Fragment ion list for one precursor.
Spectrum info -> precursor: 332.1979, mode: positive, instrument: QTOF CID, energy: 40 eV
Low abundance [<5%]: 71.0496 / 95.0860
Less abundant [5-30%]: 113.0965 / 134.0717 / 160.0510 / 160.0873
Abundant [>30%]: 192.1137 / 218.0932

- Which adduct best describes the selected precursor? [M+H]+
- What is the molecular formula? C18H25N3O3
- Annotation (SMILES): CCC1OCCCC1C(=O)Nc1nc2ccccc2n1CCOC
